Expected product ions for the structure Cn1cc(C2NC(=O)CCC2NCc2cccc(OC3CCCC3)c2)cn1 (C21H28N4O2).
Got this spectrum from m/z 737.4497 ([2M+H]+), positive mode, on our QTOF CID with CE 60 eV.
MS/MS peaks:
{"mzs": [107.049, 175.112, 178.099, 202.085, 225.103, 267.117, 270.150, 284.140, 310.190, 352.203, 369.228],
 "intensities": [0.377, 1.000, 0.050, 0.118, 0.055, 0.041, 0.117, 0.300, 0.038, 0.199, 0.095]}
Ion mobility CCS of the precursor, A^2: 274.3
